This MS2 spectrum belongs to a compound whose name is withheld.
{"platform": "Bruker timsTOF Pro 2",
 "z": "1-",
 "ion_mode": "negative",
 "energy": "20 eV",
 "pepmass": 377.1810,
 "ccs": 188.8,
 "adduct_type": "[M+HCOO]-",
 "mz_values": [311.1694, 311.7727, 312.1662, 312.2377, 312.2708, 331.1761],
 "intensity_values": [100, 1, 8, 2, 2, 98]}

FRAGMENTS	331.1761 C15H22F3N4O-; 311.1694 C15H21F2N4O-
FORMULA	C15H23F3N4O
GROUPS	urea; imidazole; trifluoromethyl
SMILES	Cc1nccn1CC(C)CNC(=O)N1CC(C)(CC(F)(F)F)C1
